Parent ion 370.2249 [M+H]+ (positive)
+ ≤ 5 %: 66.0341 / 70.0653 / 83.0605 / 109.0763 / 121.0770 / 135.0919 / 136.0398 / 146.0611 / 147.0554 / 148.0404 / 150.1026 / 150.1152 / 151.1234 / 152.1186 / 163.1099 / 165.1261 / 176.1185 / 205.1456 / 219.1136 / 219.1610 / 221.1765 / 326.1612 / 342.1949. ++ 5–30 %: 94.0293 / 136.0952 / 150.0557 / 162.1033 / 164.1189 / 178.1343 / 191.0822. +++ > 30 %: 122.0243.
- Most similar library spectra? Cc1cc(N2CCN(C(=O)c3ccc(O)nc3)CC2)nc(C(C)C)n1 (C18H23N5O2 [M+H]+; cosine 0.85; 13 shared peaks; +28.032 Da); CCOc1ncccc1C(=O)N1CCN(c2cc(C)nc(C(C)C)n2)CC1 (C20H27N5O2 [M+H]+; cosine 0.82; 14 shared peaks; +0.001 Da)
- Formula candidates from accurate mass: C15H30F3N5S (+0.6 ppm), C16H35NO6S (-2.4 ppm), C20H27N5O2 (+3.1 ppm), C18H26F3N5 (+9.7 ppm); 34 CHNOPSFCl formulas within 10 ppm
- Suggest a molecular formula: C20H27N5O2
- MS2 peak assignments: 191.0822 C10H11N2O2+; 122.0243 C6H4NO2+; 94.0293 C5H4NO+
- rdbe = 10
- In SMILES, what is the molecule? CCOc1ccc(C(=O)N2CCN(c3cc(C)nc(C(C)C)n3)CC2)cn1
- Instrument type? Bruker timsTOF Pro 2
- Collision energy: 60 eV
- Collision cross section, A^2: 198.6
